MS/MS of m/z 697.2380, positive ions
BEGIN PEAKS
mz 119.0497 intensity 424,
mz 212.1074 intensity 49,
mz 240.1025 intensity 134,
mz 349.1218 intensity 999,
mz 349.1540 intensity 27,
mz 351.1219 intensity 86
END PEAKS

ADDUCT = [2M+H]+
NEUTRAL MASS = 348.1144
FORMULA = C17H20N2O4S
FRAGMENTS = 349.1218 C17H21N2O4S+; 240.1025 C15H14NO2+; 212.1074 C14H14NO+; 119.0497 C8H7O+
GROUPS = amide; methoxy; sulfonamide; benzene ring
SMILES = COc1ccc(NC(=O)c2cccc(C)c2)cc1S(=O)(=O)N(C)C
INSTRUMENT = Bruker timsTOF Pro 2
COLLISION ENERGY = 20/40/60 eV combined
CCS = 253.8
